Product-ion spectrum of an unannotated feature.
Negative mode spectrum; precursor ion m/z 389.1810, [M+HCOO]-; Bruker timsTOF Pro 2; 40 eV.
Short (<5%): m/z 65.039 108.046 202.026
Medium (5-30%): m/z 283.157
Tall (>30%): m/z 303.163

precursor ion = C17H24F3N4O3-
formula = C16H23F3N4O
smiles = FC1(F)CCC(C(=O)NCC2CC(F)CN2Cc2nccn2C)C1
